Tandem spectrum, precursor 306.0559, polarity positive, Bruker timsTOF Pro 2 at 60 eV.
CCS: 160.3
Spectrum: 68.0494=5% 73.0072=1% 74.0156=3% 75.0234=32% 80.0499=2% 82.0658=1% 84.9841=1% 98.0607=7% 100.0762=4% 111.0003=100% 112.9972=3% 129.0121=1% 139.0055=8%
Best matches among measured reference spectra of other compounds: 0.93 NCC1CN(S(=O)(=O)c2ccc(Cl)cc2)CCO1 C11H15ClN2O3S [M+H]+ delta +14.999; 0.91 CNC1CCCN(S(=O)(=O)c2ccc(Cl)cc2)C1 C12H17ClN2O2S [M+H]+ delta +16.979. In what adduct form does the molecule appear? [M+H]+. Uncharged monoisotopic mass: 305.0489. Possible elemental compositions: C12H16ClNO4S (-0.8 ppm), C12H14Cl2FN3O (-3.8 ppm), C13H12ClN5S (-5.1 ppm), C10H13ClFN5OS (-8.9 ppm), C8H11F4N3O3S (+9.5 ppm); 64 CHNOPSFCl formulas within 10 ppm. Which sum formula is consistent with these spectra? C12H16ClNO4S. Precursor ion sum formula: C12H17ClNO4S+. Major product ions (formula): 111.0003 C6H4Cl+; 100.0762 C5H10NO+; 98.0607 C5H8NO+; 75.0234 C6H3+; 68.0494 C4H6N+. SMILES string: COC1CC(CO)N(S(=O)(=O)c2cccc(Cl)c2)C1.
